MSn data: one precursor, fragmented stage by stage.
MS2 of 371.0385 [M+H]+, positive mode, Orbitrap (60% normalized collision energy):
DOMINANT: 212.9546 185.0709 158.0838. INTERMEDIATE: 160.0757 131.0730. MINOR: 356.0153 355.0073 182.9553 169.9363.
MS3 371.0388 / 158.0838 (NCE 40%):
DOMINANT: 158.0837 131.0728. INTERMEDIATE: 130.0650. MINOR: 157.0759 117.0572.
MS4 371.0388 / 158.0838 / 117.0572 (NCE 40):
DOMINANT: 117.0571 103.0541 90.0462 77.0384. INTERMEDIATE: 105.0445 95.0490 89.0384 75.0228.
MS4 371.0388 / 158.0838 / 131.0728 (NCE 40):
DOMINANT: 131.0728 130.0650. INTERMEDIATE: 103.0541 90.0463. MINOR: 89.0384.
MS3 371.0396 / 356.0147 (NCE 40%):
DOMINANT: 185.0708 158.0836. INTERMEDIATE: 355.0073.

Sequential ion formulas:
C18H16BrN2O2+, minus C8H6BrO2 gives C10H10N2+, minus C2H3N gives C8H7N+
C18H16BrN2O2+, minus C8H6BrO2 gives C10H10N2+, minus CHN gives C9H9N+
C18H16BrN2O2+, minus CH3 gives C17H13BrN2O2+
1. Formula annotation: C18H15BrN2O2
2. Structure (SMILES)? COc1ccc(Br)cc1C(=O)Nc1cccc2nc(C)ccc12
